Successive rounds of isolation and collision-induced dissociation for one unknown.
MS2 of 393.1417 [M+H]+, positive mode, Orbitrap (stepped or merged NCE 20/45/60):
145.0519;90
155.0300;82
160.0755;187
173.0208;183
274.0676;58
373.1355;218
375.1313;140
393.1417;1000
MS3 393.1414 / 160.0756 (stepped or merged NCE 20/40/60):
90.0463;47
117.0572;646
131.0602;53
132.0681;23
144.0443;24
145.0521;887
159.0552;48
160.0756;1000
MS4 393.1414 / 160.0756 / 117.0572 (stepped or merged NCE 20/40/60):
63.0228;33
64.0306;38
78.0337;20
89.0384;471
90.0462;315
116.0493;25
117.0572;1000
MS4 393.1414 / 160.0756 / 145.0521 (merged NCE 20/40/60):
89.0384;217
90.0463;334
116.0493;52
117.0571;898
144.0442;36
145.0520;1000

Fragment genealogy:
C20H20F3N2O3+, minus C10H10F3NO2 gives C10H10NO+, minus C2H3O gives C8H7N+
C20H20F3N2O3+, minus C10H10F3NO2 gives C10H10NO+, minus CH3 gives C9H7NO+
formula	C20H19F3N2O3
smiles	COc1ccc(NC(=O)c2cccc(C(F)(F)F)c2)cc1N1CCCCC1=O
